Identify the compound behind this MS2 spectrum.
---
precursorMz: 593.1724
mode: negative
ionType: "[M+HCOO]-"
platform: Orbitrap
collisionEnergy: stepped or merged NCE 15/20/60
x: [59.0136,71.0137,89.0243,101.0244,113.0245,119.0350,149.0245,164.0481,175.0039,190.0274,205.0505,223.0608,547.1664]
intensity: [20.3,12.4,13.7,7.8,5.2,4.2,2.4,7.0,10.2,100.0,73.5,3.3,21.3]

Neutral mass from [M+HCOO]-: 593.1724 - 44.9982 = 548.1742 Da.
Neutral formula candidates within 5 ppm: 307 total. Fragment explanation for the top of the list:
C30H29ClF4O3 +0.1 ppm, 100%
C23H32O15 +0.1 ppm, 100%
C29H24N8O2S -0.2 ppm, 100%
C23H23F3N8O5 -0.3 ppm, 100%
Result: C23H32O15 (+0.1 ppm, RDBE 8). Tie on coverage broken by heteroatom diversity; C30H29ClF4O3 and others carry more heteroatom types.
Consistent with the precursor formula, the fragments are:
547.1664 C23H31O15-, loss of formic acid from the adduct (CH2O2)
205.0505 C11H9O4-, loss of C13H24O13
190.0274 C10H6O4-, loss of C14H27O13
101.0244 C4H5O3-, loss of C20H28O14
89.0243 C3H5O3-, loss of C21H28O14
71.0137 C3H3O2-, loss of C21H30O15
59.0136 C2H3O2-, loss of C22H30O15; acetate or sugar cross-ring ion
Substructures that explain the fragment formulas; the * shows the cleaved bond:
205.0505 *C(=O)C=Cc1cc(OC)c(O)c(OC)c1
101.0244 *C(O)C(O)C(*)CO
71.0137 *C=CC(=O)O*
Primary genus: Polygala
Which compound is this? Sibiricose A6, C23H32O15, SMILES COc1cc(C=CC(=O)OC2C(O)C(CO)OC2(CO)OC2OC(CO)C(O)C(O)C2O)cc(OC)c1O.
